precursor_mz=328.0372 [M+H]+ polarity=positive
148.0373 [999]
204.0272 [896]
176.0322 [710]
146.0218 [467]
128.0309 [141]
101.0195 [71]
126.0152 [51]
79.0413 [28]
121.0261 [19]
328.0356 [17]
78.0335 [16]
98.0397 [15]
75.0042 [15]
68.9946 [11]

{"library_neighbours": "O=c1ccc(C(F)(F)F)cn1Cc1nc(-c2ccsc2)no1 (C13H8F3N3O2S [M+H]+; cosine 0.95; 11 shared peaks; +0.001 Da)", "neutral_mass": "327.0289", "candidate_formulas": "C9H14ClN3O6S (+2.3 ppm), C13H8F3N3O2S (+3.0 ppm), C13H6ClN7O2 (+8.5 ppm); 91 CHNOPSFCl formulas within 10 ppm", "formula": "C13H8F3N3O2S", "precursor_ion": "C13H9F3N3O2S+", "smiles": "O=c1c(C(F)(F)F)cccn1Cc1nc(-c2ccsc2)no1", "instrument": "Bruker timsTOF Pro 2", "collision_energy": "stepped 20/40/60 eV", "ccs": "165.7"}
